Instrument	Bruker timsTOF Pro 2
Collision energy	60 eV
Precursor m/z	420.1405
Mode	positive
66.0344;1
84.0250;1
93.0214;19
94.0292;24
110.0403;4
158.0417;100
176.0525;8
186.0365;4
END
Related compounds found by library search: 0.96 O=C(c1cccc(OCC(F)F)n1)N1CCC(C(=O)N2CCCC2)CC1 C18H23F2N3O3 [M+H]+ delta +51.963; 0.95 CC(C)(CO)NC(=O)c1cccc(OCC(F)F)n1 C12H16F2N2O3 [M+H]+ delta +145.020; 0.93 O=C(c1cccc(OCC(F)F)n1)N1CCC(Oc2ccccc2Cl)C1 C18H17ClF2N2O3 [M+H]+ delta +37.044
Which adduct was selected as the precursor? [M+H]+
Formula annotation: C17H23F2N3O5S
Resolved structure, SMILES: C1C(S(=O)(=O)N2CCOCC2)CCCN1C(=O)c1cccc(OCC(F)F)n1
